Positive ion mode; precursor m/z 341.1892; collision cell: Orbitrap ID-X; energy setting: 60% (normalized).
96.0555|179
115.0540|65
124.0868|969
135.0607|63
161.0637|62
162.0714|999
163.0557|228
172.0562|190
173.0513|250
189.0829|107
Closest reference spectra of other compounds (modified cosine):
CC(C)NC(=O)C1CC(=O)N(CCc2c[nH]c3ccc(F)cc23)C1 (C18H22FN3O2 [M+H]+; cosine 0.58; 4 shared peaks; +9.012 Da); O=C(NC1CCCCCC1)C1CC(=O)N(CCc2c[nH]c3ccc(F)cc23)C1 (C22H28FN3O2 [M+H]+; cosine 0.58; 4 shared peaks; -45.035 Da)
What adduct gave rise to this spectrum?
[M+H]+
Candidate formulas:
C18H21FN6 (+2.2 ppm), C17H26ClFN4 (-3.2 ppm), C19H29ClO3 (+4.1 ppm); 21 CHNOPSFCl formulas within 5 ppm
What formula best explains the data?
C18H21FN6
Fragment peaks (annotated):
173.0513 C10H6FN2+; 172.0562 C11H7FN+; 162.0714 C10H9FN+; 124.0868 C6H10N3+; 96.0555 C4H6N3+
Precursor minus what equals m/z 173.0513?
C8H16N4
Tentative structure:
CCn1nc(C)c(CN2CCc3[nH]cnc3C2c2ccc(F)cc2)n1
